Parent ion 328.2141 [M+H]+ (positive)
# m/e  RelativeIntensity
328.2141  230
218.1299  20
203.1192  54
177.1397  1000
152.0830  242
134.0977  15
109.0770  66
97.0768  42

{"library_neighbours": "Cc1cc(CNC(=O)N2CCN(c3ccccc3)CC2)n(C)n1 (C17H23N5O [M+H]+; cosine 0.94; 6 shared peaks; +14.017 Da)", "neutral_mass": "327.2059", "formula": "C18H25N5O", "precursor_ion": "C18H26N5O+", "fragments": "177.1397 C11H17N2+; 152.0830 C7H10N3O+; 109.0770 C6H9N2+", "smiles": "O=C(NCc1cc(C)nn1C)N1CCN(c2ccccc2C)CC1", "instrument": "Bruker timsTOF Pro 2", "collision_energy": "20 eV", "ccs": "189.9"}
